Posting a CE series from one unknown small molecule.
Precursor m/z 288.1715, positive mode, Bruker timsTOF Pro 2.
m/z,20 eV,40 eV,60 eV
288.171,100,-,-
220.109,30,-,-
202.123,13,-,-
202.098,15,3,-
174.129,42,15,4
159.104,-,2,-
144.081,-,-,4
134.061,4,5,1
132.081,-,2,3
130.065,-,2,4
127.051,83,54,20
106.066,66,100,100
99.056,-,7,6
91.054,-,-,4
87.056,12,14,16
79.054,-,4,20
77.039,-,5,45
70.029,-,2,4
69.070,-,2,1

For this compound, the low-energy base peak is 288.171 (C16H22N3O2+) and the high-energy base peak is 106.066 (C7H8N+).
Q: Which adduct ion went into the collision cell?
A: [M+H]+
Q: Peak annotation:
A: 220.109 C11H14N3O2+; 202.123 C13H16NO+; 202.098 C11H12N3O+; 174.129 C12H16N+; 127.051 C5H7N2O2+; 106.066 C7H8N+; 87.056 C3H7N2O+; 79.054 C6H7+
Q: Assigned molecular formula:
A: C16H21N3O2
Q: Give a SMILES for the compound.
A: O=C(CN(CC1CCC1)c1ccccc1)N1CCNC1=O
